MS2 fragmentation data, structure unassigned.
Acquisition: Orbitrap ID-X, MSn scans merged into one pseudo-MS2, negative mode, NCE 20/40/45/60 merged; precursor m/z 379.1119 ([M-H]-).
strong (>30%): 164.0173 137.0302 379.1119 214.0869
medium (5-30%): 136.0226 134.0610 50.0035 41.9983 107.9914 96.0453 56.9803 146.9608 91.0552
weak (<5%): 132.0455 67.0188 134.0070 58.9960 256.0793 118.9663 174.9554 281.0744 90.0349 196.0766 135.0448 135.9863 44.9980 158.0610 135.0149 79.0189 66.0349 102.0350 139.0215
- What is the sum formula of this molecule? C21H20N2O3S
- Structure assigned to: N-(2-furylmethyl)-2-[(2-methylbenzoyl)amino]-5,6-dihydro-4H-cyclopenta[b]thiophene-3-carboxamide
- Structure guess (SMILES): c1cccc(C)c1C(=O)Nc1sc2c(c1C(=O)NCc1ccco1)CCC2
